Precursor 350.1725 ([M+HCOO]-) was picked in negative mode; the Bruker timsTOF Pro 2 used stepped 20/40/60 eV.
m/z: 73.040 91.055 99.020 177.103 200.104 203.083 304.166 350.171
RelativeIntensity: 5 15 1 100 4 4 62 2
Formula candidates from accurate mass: C16H23N3O3 (+1.2 ppm), C11H24ClN7O (+4.0 ppm), C14H20FN7 (-7.0 ppm), C14H22F3N3O (+9.2 ppm); 16 CHNOPSFCl formulas within 10 ppm. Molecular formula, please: C16H23N3O3. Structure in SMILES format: N(CC(=O)NCCc1ccccc1)C(=O)NCC1CCCO1.
